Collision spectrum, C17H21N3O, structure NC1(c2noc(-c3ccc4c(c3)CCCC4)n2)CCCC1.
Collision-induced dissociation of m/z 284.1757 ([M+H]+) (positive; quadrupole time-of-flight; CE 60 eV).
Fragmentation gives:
s [above 30% of base peak]: [116.0627 [C9H8+] 91.0547 [C7H7+]]
m [5-30%]: [159.0811 131.0862 [C10H11+] 129.0705 [C10H9+] 128.0625 115.0548 [C9H7+] 103.0545 [C8H7+] 84.0817 [C5H10N+] 67.0552 [C5H7+]]
w [below 5%]: [127.0546 94.0656 65.0396 [C5H5+]]
Collision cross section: 180.0
